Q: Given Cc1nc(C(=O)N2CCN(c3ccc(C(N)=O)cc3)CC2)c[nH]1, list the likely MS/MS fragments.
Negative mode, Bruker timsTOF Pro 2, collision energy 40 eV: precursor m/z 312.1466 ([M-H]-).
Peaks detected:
81.0464	777	C4H5N2-
92.0509	519	C6H6N-
117.0465	35	C7H5N2-
118.0662	36	C8H8N-
135.0561	999	C7H7N2O-
136.0398	39
147.0555	559	C8H7N2O-
150.0669	355	C7H8N3O-
161.0703	47	C9H9N2O-
176.0817	32	C9H10N3O-
204.1141	180	C11H14N3O-
286.1271	30
Collision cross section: 184.5
